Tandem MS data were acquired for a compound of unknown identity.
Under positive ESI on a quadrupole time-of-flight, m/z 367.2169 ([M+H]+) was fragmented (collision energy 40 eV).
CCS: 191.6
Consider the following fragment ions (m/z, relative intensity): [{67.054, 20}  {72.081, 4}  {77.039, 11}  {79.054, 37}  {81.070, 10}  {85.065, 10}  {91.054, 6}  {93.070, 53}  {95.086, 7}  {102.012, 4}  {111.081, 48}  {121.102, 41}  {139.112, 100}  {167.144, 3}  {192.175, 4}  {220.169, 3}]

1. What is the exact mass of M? 366.2089
2. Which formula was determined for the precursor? C18H31N4O2S+
3. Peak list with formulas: 139.112 C9H15O+, 111.081 C7H11O+, 93.070 C7H9+
4. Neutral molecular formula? C18H30N4O2S
5. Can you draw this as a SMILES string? CCCN(CC(=O)Nc1nncs1)C1CC(OCC)C12CCCCC2
